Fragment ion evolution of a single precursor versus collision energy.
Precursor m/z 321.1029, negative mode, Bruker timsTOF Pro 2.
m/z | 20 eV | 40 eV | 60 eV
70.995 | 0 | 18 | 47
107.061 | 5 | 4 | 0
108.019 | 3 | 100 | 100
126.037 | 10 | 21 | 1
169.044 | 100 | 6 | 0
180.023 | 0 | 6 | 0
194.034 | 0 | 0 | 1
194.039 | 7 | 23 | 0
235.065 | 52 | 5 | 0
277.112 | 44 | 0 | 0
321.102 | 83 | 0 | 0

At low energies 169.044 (C7H9N2OS-) dominates the spectrum; 108.019 (C4H2N3O-) does so at high energies.
Adduct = [M-H]-
Fragments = 277.112 C13H17N4OS-; 235.065 C10H11N4OS-; 169.044 C7H9N2OS-; 126.037 C6H8NS-; 108.019 C4H2N3O-
Formula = C14H18N4O3S
Smiles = CCc1nc(C)c(C(=O)Nc2ccn(C(C)(C)C(=O)O)n2)s1
Name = 2-[3-(2-ethyl-4-methyl-1,3-thiazole-5-amido)-1H-pyrazol-1-yl]-2-methylpropanoic acid
